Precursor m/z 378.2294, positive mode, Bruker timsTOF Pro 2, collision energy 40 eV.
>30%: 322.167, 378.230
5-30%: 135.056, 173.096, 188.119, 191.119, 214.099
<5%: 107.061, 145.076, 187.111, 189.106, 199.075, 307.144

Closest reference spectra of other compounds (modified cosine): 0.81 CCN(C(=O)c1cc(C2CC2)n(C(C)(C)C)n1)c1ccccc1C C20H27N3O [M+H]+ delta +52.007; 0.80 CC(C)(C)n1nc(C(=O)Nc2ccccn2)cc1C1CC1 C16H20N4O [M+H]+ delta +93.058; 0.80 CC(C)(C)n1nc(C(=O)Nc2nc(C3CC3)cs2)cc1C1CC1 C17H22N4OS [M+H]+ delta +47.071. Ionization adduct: [M+H]+. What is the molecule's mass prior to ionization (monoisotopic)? 377.2216. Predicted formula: C22H27N5O. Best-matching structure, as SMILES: CCC(C)n1ncc(C(=O)Nc2ccc3nc(N(C)C)ccc3c2)c1C1CC1. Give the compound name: 1-(butan-2-yl)-5-cyclopropyl-N-[2-(dimethylamino)quinolin-6-yl]-1H-pyrazole-4-carboxamide.
